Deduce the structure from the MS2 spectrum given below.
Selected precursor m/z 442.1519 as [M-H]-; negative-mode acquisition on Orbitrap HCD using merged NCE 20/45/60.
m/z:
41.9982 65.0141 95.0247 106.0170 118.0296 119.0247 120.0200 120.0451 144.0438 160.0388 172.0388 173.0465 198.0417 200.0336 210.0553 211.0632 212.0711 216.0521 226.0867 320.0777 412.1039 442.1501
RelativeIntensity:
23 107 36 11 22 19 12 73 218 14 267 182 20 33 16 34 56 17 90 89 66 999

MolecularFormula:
C24H21N5O4
Identify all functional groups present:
amide, methoxy, benzene ring, pyrimidine
Structure, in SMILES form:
COc1ccc(C(NC(=O)c2cnc(-c3cccnn3)[nH]c2=O)c2ccc(OC)cc2)cc1
